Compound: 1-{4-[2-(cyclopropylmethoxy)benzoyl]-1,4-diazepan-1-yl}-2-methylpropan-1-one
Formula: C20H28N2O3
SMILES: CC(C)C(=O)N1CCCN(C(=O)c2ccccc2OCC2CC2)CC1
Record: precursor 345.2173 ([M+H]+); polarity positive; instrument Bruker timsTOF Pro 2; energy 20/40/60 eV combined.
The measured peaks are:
**medium [5–30 %]** 128.1078,147.0811,133.0291,93.0341,91.0549
**strong [> 30 %]** 171.1501,121.0292,101.1081,291.1705,345.2179,175.0760,221.1289
